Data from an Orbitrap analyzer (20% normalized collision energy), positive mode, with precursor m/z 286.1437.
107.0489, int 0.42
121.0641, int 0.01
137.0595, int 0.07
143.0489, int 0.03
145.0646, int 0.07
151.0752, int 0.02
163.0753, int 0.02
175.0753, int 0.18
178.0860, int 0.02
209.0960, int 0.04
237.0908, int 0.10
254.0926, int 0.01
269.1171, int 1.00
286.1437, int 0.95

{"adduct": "[M+H]+", "formula": "C17H19NO3", "fragments": "269.1171 C17H17O3+, 237.0908 C16H13O2+, 209.0960 C15H13O+, 175.0753 C11H11O2+, 145.0646 C10H9O+, 143.0489 C10H7O+, 137.0595 C8H9O2+, 107.0489 C7H7O+", "diagnostic_ions": "107.0489 = hydroxybenzyl", "class": "Organoheterocyclic compounds / Isoquinolines and derivatives", "smiles": "COc1cc2c(cc1O)C(Cc1ccc(O)cc1)NCC2", "name": "Coclaurine", "reported_from": "Annona muricata, Stephania excentrica, Ziziphus jujuba, Stephania cephalantha and 29 more"}
